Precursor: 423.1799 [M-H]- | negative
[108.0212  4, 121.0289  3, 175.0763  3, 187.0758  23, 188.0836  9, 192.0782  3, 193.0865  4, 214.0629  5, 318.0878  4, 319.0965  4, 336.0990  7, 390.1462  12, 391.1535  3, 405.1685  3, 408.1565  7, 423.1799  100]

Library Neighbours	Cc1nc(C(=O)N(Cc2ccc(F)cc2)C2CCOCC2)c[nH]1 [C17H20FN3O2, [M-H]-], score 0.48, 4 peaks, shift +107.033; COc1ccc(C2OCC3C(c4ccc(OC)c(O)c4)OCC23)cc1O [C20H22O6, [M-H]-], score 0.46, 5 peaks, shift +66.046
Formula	C25H28O6
Fragments	390.1462 C24H22O5-, 188.0836 C12H12O2-, 187.0758 C12H11O2-
Class	Stilbenes
Smiles	COc1c(CC(=O)c2cc3c(cc2O)OC(C)(C)C(O)C3)ccc2c1C=CC(C)(C)O2
Name	Dihydromunduletone
Instrument	Orbitrap ID-X
Collision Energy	stepped or merged NCE 20/45/60
